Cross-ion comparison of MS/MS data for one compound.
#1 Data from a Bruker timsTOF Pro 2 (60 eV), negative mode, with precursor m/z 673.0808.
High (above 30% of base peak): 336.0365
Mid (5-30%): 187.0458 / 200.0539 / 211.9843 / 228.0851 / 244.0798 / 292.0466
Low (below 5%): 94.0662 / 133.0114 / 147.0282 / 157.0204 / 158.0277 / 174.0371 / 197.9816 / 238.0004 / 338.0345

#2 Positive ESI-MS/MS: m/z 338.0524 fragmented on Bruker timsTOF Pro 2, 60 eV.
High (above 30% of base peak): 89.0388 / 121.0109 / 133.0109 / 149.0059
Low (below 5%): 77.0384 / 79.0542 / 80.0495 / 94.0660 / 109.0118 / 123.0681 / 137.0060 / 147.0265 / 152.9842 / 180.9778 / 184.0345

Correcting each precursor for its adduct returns 337.0440 from 673.0808 as [2M-H]-, 337.0451 from 338.0524 as [M+H]+.
Neutral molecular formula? C15H15NO4S2
Write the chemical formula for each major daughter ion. from the [2M-H]- precursor, 336.0365 C15H14NO4S2-; 238.0004 C10H8NO2S2-; 211.9843 C8H6NO2S2-
Compound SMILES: c12ccccc1c(S(=O)(=O)N1C3CCC1C(C(=O)O)C3)cs2
What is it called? 7-(1-benzothiophene-3-sulfonyl)-7-azabicyclo[2.2.1]heptane-2-carboxylic acid
